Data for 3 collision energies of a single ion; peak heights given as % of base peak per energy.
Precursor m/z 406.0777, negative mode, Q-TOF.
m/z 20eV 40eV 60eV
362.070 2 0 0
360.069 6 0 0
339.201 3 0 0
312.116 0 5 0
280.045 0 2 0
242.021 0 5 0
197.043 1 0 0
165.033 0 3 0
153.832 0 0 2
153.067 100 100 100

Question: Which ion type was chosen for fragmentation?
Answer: [M+HCOO]-
Question: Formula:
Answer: C15H15ClF3N3O2
Question: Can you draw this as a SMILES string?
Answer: C1COCCC1c1nc(CNc2cc(Cl)cc(C(F)(F)F)c2)no1
